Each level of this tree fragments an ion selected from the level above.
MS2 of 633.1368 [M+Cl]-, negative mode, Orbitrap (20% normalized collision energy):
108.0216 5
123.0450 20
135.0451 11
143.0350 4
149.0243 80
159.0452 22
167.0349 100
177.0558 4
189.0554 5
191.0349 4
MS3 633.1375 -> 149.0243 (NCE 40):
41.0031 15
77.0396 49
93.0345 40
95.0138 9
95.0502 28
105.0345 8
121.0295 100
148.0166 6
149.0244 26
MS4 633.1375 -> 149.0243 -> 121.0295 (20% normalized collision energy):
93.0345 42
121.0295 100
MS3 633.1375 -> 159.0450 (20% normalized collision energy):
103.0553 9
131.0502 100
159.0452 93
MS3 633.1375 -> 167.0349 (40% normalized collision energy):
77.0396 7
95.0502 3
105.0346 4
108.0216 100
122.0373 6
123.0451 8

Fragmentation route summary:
C30H30ClO13- -(C22H25ClO10)-> C8H5O3- -(CO)-> C7H5O2-
C30H30ClO13- -(C20H23ClO11)-> C10H7O2-
C30H30ClO13- -(C22H23ClO9)-> C8H7O4-
FORMULA	C30H30O13
CLASS	Saccharolipids
NP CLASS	Shikimates and Phenylpropanoids > Phenylethanoids (C6-C2) > Phenylethanoids
SMILES	O=C1C=CC(O)(CC(=O)OCC2OC(OC(=O)CC3(O)C=CC(=O)C=C3)C(OC(=O)Cc3ccccc3)C(O)C2O)C=C1
NAME	Jacaglabroside b
REPORTED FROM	Jacaranda glabra
